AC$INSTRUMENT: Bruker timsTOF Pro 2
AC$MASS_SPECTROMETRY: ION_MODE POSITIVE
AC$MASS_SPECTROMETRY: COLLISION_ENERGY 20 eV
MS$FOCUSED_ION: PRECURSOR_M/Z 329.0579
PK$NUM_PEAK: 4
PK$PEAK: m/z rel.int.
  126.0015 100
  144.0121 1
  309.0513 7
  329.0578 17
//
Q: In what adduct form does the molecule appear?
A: [M+H]+
Q: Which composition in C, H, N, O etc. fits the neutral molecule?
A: C14H11F3N2O2S
Q: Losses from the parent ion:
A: FH (hydrogen fluoride) to 309.0513
Q: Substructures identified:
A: amide; benzene ring; thiazole; trifluoromethyl
Q: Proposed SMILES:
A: N1(C(=O)c2csc(C)n2)CCOc2ccc(C(F)(F)F)cc21
